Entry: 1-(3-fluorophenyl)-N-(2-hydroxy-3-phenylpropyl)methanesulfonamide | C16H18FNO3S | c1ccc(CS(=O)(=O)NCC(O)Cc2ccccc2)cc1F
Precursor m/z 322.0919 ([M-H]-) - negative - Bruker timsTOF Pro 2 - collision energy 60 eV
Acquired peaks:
109.0460(100.0) "C7H6F-";63.9632(32.4) "O2S-";78.9742(25.5) "HNO2S-";89.0396(8.0) "C7H5-";119.0499(5.8) "C8H7O-";64.9706(2.7) "HO2S-"
CCS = 175.2
